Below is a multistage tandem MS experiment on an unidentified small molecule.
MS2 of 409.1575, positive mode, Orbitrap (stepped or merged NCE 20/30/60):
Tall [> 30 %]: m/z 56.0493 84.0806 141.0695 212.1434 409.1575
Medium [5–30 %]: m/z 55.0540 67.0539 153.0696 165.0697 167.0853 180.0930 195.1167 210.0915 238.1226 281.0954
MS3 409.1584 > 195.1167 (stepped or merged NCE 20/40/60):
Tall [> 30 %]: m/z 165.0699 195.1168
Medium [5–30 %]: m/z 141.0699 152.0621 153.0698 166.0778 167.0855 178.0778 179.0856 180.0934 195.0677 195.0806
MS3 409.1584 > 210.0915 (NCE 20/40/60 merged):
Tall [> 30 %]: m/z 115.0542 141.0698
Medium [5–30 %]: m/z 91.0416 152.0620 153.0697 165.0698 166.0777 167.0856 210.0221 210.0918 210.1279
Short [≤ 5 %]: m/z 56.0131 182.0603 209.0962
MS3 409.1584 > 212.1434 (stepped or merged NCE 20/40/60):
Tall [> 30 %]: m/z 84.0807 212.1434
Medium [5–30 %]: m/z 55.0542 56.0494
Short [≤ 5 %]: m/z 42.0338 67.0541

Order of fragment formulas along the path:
C23H25N2O3S+ -(C8H10N2O3S)-> C15H15+
C23H25N2O3S+ -(C9H13NO2S)-> C14H12NO+
C23H25N2O3S+ -(C8H7NO3S)-> C15H18N+
1. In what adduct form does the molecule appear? [M+H]+
2. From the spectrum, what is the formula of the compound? C23H24N2O3S
3. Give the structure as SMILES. CS(=O)(=O)c1cccc(NC(=O)N2CCC(c3cccc4ccccc34)CC2)c1
